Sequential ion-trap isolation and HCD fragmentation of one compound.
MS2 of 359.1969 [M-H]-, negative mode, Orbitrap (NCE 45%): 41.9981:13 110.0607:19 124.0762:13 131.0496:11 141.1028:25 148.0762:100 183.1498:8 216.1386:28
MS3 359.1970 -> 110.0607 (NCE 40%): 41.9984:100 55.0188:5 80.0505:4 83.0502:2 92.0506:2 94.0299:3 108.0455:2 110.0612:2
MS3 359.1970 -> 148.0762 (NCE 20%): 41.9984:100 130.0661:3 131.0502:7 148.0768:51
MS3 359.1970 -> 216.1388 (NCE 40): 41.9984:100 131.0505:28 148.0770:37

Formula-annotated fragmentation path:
C20H27N2O4- -(C14H19NO3)-> C6H8NO-
C20H27N2O4- -(C11H17NO3)-> C9H10NO-
C20H27N2O4- -(C6H9NO3)-> C14H18NO-
Formula: C20H28N2O4
Smiles: CC(C)N(C)C(=O)C1CCN(C(=O)CCc2ccc(C(=O)O)cc2)CC1
